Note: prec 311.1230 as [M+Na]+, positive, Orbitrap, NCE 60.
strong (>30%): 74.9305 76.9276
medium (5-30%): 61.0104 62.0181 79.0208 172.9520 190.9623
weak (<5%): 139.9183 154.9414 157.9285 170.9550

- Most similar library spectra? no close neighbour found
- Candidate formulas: C15H19F3O2 (+0.2 ppm), C13H16N6O2 (+1.1 ppm), C7H22Cl2N8 (-2.3 ppm), C18H18F2O (+4.2 ppm); 13 CHNOPSFCl formulas within 5 ppm
- So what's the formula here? C13H16N6O2
